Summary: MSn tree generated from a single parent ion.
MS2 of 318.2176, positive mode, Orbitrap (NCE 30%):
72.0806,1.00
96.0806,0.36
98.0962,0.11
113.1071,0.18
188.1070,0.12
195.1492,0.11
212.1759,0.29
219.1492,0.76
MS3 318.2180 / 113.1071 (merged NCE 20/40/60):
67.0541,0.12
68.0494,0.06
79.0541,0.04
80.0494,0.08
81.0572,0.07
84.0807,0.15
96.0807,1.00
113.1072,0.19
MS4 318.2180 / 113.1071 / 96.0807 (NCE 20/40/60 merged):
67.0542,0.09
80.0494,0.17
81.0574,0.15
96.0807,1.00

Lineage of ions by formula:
C18H28N3O2+, minus C12H15NO2 gives C6H13N2+, minus H3N gives C6H10N+
adduct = [M+H]+
formula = C18H27N3O2
smiles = CC(C)C(N)C(=O)N1CCC2(CC1)CNCc1ccccc1O2
